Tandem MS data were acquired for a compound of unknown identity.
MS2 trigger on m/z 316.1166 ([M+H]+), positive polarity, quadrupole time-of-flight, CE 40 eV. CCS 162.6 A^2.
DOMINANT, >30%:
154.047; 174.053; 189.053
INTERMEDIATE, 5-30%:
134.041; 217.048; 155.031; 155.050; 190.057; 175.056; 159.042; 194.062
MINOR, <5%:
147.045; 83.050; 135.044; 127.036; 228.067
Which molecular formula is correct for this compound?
C15H16F3NO3
Suggested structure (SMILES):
COC(=O)C(NC(=O)C1CCC1)c1ccccc1C(F)(F)F
Common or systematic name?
methyl 2-(cyclobutylformamido)-2-[2-(trifluoromethyl)phenyl]acetate
